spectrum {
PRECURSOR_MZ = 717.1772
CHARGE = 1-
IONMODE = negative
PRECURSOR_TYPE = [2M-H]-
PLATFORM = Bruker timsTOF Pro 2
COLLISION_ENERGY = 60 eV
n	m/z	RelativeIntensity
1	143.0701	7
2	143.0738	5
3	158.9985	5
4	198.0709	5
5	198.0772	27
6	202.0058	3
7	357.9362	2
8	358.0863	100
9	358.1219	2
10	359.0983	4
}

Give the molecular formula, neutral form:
C16H19ClFNO5
Elemental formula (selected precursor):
C32H37Cl2F2N2O10-
Which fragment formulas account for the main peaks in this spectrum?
358.0863 C16H18ClFNO5-; 198.0772 C9H12NO4-; 143.0701 C7H11O3-
Annotated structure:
O=C(NCC(C(=O)O)C1CCOCC1)c1c(F)cc(OC)cc1Cl
Annotated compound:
3-[(2-chloro-6-fluoro-4-methoxyphenyl)formamido]-2-(oxan-4-yl)propanoic acid
